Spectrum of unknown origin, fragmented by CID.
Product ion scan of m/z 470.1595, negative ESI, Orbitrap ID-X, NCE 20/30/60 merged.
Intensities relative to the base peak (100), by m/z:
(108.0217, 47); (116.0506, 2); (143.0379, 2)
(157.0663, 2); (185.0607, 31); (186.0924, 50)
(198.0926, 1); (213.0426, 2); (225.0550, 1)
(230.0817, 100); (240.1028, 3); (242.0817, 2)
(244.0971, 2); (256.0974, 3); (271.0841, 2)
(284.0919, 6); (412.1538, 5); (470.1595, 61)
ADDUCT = [M-H]-
FRAGMENTS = 412.1538 C26H22NO4-; 284.0919 C16H14NO4-; 230.0817 C13H12NO3-; 186.0924 C12H12NO-; 185.0607 C12H9O2-; 108.0217 C6H4O2-
FORMULA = C28H25NO6
CLASS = Benzenoids > Benzene and substituted derivatives > Diphenylethers
GROUPS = carboxylic acid, ketone, benzene ring, indole
SMILES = CC(C)C(=O)c1cn(CC(=O)COc2ccc(Oc3ccccc3)cc2)c2ccc(C(=O)O)cc12
